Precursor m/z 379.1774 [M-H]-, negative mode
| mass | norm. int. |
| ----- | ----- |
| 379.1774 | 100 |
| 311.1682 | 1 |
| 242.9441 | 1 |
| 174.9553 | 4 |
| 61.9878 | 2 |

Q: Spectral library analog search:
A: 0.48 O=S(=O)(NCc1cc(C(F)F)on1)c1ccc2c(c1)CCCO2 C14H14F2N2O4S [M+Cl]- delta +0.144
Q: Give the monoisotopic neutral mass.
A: 380.1848
Q: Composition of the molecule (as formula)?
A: C21H24N4O3
Q: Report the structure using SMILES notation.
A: CCC(=O)N1CCCN(C(=O)c2cccc(NC(=O)c3cccnc3)c2)CC1
Q: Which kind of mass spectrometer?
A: Orbitrap ID-X
Q: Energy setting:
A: NCE 20%
